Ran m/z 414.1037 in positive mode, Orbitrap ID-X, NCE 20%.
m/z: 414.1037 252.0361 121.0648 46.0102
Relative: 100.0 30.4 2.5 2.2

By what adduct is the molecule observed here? [M+H]+. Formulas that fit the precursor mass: C21H20ClN3O2S (-0.1 ppm), C20H22Cl2FNO3 (+0.8 ppm), C12H20ClN5O9 (+3.6 ppm); 109 CHNOPSFCl formulas within 5 ppm. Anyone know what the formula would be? C21H20ClN3O2S. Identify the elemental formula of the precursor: C21H21ClN3O2S+. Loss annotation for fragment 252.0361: C10H10O2. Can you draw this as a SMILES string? COc1ccc(CCC(=O)Nc2c3c(nn2-c2ccc(Cl)cc2)CSC3)cc1.
